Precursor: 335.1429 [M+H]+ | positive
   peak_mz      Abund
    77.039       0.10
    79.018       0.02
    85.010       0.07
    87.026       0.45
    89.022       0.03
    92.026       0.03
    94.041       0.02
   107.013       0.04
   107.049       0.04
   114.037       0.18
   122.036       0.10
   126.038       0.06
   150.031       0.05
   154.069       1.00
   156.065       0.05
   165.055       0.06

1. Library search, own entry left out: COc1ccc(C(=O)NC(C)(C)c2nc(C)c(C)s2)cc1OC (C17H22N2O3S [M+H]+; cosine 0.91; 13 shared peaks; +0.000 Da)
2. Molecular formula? C17H22N2O3S
3. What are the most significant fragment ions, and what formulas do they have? 154.069 C8H12NS+; 122.036 C7H6O2+; 114.037 C5H8NS+
4. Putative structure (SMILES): COc1ccc(OC)c(C(=O)NC(C)(C)c2nc(C)c(C)s2)c1
5. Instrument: Bruker timsTOF Pro 2
6. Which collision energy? 60 eV
7. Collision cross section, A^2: 180.6
